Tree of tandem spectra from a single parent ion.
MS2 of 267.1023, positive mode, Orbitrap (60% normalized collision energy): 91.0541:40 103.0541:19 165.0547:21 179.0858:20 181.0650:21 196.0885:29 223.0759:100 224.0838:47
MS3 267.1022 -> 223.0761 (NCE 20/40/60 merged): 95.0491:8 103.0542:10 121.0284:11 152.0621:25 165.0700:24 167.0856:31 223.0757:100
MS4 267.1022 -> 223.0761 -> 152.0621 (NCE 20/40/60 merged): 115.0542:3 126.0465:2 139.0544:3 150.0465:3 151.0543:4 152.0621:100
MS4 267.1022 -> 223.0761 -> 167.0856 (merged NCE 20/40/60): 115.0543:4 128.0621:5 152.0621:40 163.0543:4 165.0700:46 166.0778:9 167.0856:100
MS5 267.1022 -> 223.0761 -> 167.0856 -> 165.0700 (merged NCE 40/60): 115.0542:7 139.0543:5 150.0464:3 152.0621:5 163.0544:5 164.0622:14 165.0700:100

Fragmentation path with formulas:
C17H15O3+ -(C2H4O)-> C15H11O2+ -(C2O2)-> C13H11+ -(H2)-> C13H9+
ADDUCT: [M+H]+
FORMULA: C17H14O3
SMILES: COc1cc(C)c2c(=O)c(-c3ccccc3)coc2c1
NAME: 5-Methyl-7-methoxyisoflavone
